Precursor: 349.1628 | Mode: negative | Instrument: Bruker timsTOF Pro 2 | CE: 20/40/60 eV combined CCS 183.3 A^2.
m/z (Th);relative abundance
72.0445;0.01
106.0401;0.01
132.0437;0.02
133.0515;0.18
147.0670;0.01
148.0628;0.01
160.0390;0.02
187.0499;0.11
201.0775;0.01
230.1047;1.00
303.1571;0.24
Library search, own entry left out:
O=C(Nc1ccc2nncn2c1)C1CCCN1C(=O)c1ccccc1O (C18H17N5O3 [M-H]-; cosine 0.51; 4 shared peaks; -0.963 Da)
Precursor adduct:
[M+HCOO]-
Formula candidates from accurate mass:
C14H20N6O2 (-0.6 ppm), C19H25FS (-4.9 ppm), C22H21F (+6.1 ppm), C18H24O4 (-9.4 ppm); 23 CHNOPSFCl formulas within 10 ppm
Write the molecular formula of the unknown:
C14H20N6O2
Formula, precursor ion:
C15H21N6O4-
Neutral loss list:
CH2O2 (formic acid from the adduct) to 303.1571
Substructures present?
amide; alcohol; piperidine
Can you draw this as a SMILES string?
N1(c2ccc3nc(C)nn3n2)CCCC(O)(CC(=O)NC)C1
Compound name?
2-(3-hydroxy-1-{2-methyl-[1,2,4]triazolo[1,5-b]pyridazin-6-yl}piperidin-3-yl)-N-methylacetamide
